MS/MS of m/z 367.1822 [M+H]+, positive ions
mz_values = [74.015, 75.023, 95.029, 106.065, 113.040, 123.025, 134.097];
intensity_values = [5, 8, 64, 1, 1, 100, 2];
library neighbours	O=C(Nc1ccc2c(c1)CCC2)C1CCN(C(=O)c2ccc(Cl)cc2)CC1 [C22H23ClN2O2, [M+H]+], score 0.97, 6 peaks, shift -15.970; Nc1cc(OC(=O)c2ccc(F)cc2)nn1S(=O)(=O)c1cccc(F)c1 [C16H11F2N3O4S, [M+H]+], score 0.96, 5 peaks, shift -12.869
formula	C22H23FN2O2
smiles	O=C(Nc1ccc2c(c1)CCC2)C1CCN(C(=O)c2ccc(F)cc2)CC1
instrument	Bruker timsTOF Pro 2
collision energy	60 eV
ccs	194.3
